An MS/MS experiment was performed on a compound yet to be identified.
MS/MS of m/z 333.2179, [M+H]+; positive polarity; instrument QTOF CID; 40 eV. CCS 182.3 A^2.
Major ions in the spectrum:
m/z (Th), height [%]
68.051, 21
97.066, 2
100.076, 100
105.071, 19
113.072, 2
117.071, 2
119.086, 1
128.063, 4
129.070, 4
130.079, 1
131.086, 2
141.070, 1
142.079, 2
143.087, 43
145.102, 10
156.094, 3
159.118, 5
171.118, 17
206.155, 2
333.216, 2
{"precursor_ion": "C19H29N2O3+", "fragments": "171.118 C13H15+, 159.118 C12H15+, 145.102 C11H13+, 143.087 C11H11+, 129.070 C10H9+, 105.071 C8H9+, 100.076 C5H10NO+, 68.051 C4H6N+", "formula": "C19H28N2O3", "groups": "amide, methoxy, secondary amine, benzene ring, pyrrolidine", "name": "(2R,4S)-4-methoxy-N-{[4-(2-methylphenyl)oxan-4-yl]methyl}pyrrolidine-2-carboxamide", "smiles": "COC1CNC(C(=O)NCC2(c3ccccc3C)CCOCC2)C1"}
